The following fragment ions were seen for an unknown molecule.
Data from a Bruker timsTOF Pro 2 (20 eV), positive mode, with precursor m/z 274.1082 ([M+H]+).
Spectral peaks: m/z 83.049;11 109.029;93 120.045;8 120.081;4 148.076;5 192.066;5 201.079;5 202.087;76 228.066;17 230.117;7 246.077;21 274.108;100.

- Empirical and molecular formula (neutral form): C15H15NO4
- Annotation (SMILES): CCOC(=O)c1ccc(NC(=O)c2occc2C)cc1
